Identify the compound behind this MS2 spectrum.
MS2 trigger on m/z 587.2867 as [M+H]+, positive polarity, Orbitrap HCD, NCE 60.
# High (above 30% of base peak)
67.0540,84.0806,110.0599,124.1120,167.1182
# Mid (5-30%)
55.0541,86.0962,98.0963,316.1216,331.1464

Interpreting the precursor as [M+H]+ gives M = 587.2867 - 1.0073, i.e. 586.2794 Da.
Formula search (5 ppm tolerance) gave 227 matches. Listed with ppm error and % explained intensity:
C25H40ClFN8O5 0.0 ppm, 100%
C33H38N4O6 +0.5 ppm, 97%
C26H38N10O4S -0.7 ppm, 100%
C20H37F3N10O7 -0.8 ppm, 100%
Tie-break: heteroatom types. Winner C33H38N4O6 (+0.5 ppm, RDBE 17); runner-up C26H38N10O4S needs more element kinds.
Interpreting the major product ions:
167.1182 C9H15N2O+, loss of C24H24N2O5
124.1120 C8H14N+, loss of C25H25N3O6
110.0599 C6H8NO+, loss of C27H31N3O5
84.0806 C5H10N+, loss of C28H29N3O6; tetrahydropyridinium (piperidine type)
67.0540 C5H7+, loss of C28H32N4O6
Which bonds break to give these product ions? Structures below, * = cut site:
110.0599 *C(=O)N1CCC(*)CC1
84.0806 *N1CCCCC1
67.0540 *CCCCC*
NP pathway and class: Alkaloids > Tryptophan alkaloids
Has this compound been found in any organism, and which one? Taiwanofungus camphoratus, Glycyrrhiza glabra
Result: irinotecan | C33H38N4O6 | CCc1c2c(nc3ccc(OC(=O)N4CCC(N5CCCCC5)CC4)cc13)-c1cc3c(c(=O)n1C2)COC(=O)C3(O)CC
Can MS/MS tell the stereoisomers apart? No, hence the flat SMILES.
